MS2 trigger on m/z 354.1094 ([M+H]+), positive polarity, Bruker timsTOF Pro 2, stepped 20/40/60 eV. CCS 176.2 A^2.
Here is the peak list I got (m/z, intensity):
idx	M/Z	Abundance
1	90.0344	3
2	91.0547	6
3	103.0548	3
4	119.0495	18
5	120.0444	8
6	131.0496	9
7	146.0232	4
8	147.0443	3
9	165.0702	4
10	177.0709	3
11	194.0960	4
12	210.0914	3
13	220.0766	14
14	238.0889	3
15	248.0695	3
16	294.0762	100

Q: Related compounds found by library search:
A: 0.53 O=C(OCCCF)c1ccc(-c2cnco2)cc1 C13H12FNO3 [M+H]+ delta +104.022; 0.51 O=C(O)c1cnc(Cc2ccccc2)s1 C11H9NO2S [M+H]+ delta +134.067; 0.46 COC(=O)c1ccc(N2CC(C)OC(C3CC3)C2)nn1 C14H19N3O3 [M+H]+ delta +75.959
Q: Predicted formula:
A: C18H15N3O5
Q: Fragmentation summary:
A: 294.0762 C17H12NO4+, 220.0766 C15H10NO+, 119.0495 C8H7O+
Q: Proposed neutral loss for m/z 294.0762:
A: CH4N2O
Q: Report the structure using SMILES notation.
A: NC(=O)NC(=O)c1cccc(NC(=O)C2Cc3ccccc3C(=O)O2)c1
